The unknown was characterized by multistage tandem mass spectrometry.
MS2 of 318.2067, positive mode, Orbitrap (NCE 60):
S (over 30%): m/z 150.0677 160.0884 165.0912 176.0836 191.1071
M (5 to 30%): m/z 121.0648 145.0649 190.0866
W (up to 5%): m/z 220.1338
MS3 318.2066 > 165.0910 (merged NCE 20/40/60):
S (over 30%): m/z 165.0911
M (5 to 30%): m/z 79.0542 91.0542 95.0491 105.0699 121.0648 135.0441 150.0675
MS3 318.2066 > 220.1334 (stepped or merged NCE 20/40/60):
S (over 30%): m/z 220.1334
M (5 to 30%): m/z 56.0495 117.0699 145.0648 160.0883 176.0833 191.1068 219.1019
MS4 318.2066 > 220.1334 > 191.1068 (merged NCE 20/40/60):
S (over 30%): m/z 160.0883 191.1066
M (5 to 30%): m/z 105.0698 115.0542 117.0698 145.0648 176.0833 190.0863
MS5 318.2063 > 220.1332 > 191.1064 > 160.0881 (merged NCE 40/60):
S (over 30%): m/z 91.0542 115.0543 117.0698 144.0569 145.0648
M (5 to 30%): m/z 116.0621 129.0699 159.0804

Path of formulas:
C19H28NO3+ -(C9H15NO)-> C10H13O2+
C19H28NO3+ -(C6H10O)-> C13H18NO2+ -(CH3N)-> C12H15O2+ -(CH3O)-> C11H12O+
{"adduct": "[M+H]+", "formula": "C19H27NO3", "class": "Organoheterocyclic compounds > Tetrahydroisoquinolines", "name": "Tetrabenazine", "smiles": "COc1cc2c(cc1OC)C1CC(=O)C(CC(C)C)CN1CC2"}
